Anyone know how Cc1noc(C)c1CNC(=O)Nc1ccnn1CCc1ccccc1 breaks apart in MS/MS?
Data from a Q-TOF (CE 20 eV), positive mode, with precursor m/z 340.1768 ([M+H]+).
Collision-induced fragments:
105.0704 <48> C8H9+
110.0605 <4> C6H8NO+
127.0620 <3> C4H7N4O+
127.0873 <2> C6H11N2O+
188.1188 <20> C11H14N3+
214.0981 <69> C12H12N3O+
243.1250 <6> C13H15N4O+
257.1295 <5>
340.1775 <100> C18H22N5O2+
Ion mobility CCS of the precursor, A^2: 180.4
